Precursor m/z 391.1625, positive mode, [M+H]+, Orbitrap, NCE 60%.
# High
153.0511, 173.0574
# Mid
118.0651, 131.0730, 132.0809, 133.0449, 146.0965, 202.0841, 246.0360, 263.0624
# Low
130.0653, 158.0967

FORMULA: C21H21F3N2O2
CLASS: Benzoxazines
SMILES: O=C1Nc2ccccc2C2(CCN(CCc3ccc(C(F)(F)F)cc3)CC2)O1
